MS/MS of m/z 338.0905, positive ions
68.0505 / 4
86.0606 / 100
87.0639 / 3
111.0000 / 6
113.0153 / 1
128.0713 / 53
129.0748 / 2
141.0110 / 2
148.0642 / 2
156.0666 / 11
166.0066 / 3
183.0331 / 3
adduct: [M+H]+
formula: C15H16ClN3O4
smiles: CC(=O)N1CC(O)CC1c1nc(COc2ccc(Cl)cc2)no1
instrument: Bruker timsTOF Pro 2
collision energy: 20/40/60 eV combined
ccs: 243.7
